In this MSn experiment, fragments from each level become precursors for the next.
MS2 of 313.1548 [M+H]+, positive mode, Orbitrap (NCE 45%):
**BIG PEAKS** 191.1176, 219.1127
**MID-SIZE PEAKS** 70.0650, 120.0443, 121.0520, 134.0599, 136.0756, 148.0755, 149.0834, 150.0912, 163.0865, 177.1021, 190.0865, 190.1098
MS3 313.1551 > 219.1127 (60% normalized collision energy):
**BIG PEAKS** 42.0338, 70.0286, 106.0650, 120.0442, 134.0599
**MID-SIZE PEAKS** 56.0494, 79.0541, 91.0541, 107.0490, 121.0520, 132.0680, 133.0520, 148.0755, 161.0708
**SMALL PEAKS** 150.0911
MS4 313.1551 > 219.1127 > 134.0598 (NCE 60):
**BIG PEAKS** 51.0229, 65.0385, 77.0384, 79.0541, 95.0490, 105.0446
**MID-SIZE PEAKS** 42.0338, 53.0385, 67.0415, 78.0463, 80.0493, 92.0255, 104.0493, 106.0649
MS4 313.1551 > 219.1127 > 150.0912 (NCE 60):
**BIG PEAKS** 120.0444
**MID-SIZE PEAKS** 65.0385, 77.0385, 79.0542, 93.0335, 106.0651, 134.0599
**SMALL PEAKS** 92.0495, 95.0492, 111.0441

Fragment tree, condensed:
C18H21N2O3+ -(C6H6O)-> C12H15N2O2+ -(C4H7NO)-> C8H8NO+
C18H21N2O3+ -(C6H6O)-> C12H15N2O2+ -(C3H3NO)-> C9H12NO+
What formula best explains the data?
C18H20N2O3
Deduced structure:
COc1ccccc1N1CCN(C(=O)Oc2ccccc2)CC1
